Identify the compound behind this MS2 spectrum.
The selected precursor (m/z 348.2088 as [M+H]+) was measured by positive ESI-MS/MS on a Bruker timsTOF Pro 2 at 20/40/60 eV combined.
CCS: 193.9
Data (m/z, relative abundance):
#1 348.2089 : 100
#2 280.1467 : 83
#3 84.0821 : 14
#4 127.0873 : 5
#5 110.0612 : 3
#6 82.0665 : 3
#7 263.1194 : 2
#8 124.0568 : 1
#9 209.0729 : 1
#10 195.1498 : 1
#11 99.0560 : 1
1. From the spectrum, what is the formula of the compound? C19H26FN3O2
2. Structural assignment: CC(C)=CCN1CCC(NC(=O)C(=O)Nc2ccc(C)c(F)c2)CC1
3. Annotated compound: N'-(3-fluoro-4-methylphenyl)-N-[1-(3-methylbut-2-en-1-yl)piperidin-4-yl]ethanediamide
